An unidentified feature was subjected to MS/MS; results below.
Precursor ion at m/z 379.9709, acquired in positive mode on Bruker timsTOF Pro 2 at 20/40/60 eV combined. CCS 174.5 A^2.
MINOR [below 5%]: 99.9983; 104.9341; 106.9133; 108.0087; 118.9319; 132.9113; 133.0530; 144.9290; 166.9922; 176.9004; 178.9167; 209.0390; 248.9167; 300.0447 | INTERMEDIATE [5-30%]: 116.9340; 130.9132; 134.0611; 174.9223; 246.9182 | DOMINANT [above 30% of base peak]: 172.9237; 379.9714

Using [M+H]+, the arithmetic 379.9709 - 1.0073 gives 378.9636 Da for M.
Allowing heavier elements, C14H10BrN3O3S fits at +2.6 ppm (RDBE 11).
Interpretation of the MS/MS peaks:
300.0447 C14H10N3O3S+, loss of hydrogen bromide (BrH)
172.9237 C5H2BrO2+, loss of C9H9N3OS
116.9340 C3H2Br+, loss of C11H9N3O3S
Structural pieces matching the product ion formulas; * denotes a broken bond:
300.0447 *c1occc1C(=O)Nc1nc(-c2ccc(OC)cc2)ns1
172.9237 *C(=O)c1ccoc1Br
Spectrum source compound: COc1ccc(-c2nsc(NC(=O)c3ccoc3Br)n2)cc1, C14H10BrN3O3S.
